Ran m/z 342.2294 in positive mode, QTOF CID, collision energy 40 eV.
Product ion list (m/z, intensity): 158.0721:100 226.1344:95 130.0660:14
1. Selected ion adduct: [M+H]+
2. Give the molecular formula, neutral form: C19H27N5O
3. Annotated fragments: 226.1344 C14H16N3+; 158.0721 C9H8N3+; 130.0660 C9H8N+
4. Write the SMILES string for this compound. O=C(CNCc1cn(C2CCCC2)nc1-c1ccccn1)NC(C)C
